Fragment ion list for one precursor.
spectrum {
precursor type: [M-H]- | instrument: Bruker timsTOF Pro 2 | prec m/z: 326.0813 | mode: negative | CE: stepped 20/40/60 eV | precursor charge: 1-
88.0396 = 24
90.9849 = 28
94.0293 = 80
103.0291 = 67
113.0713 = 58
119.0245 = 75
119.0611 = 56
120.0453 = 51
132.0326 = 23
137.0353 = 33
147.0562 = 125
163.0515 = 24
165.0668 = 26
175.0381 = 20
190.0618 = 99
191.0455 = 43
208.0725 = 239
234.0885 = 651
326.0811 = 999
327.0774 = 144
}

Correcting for [M-H]-, the parent compound comes out at 326.0813 + 1.0073 = 327.0886 Da.
Only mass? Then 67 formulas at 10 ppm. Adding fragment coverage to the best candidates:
C13H17N3O5S -1.0 ppm, 92%
C11H11F2N7O3 -1.7 ppm, 92%
C12H15FN5O3P -3.3 ppm, 92%
C8H12F3N7O4 -5.2 ppm, 92%
C13H14FN3O6 +5.8 ppm, 92%
Product-ion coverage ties C13H17N3O5S with C11H11F2N7O3; formula assigned as C13H17N3O5S (-1.0 ppm, RDBE 7).
Fragment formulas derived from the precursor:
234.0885 C11H12N3O3-, loss of C2H4O2S
208.0725 C9H10N3O3-, loss of C4H6O2S
190.0618 C9H8N3O2-, loss of C4H8O3S
147.0562 C8H7N2O-, loss of C5H9NO4S
119.0245 C6H3N2O-, loss of C7H13NO4S
103.0291 C6H3N2-, loss of C7H13NO5S
94.0293 C5H4NO-, loss of C8H12N2O4S
The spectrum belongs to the C13H17N3O5S compound CC(NC(=O)c1cccnc1O)C(=O)N1CCS(=O)(=O)CC1.
FYI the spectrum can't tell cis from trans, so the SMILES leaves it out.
